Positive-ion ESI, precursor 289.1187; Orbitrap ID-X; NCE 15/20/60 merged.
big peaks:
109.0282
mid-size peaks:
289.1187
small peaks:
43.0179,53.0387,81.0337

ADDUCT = [M+H-H2O]+
CANDIDATE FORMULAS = C15H18N2O5 (+1.4 ppm), C18H17F3O (-3.8 ppm), C9H19N6O4P (+4.7 ppm); 23 CHNOPSFCl formulas within 5 ppm
FORMULA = C15H18N2O5
FRAGMENTS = 109.0282 C6H5O2+, 43.0179 C2H3O+
GROUPS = carboxylic acid, amide, furan
SMILES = O=C(NNC(=O)c1ccoc1C)C1C2CCC(C2)C1C(=O)O
